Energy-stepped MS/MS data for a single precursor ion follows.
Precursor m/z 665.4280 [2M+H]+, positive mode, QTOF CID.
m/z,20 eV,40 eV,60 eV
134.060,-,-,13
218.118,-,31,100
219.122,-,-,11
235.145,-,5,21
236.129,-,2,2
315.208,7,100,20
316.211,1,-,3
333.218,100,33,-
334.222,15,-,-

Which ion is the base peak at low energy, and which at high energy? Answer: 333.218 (C19H29N2O3+) and 218.118 (C13H16NO2+), respectively.
Peak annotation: 333.218 C19H29N2O3+, 315.208 C19H27N2O2+, 235.145 C13H19N2O2+, 218.118 C13H16NO2+, 134.060 C8H8NO+. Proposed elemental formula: C19H28N2O3. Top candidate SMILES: Cc1cc(C(=O)NCCC2(O)CCC2)ccc1NC(=O)CC(C)C.
